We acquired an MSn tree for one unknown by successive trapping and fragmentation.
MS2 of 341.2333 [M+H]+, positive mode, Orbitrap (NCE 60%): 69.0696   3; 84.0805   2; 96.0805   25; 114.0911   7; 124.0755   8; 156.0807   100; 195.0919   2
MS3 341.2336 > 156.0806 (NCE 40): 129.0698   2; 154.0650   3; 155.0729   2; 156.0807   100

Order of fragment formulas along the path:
C20H29N4O+ -(C9H19N3O)-> C11H10N+
FORMULA: C20H28N4O
SMILES: C1(N(C)C)CCCN(CC(=O)NCCc2cccc3cccnc23)C1
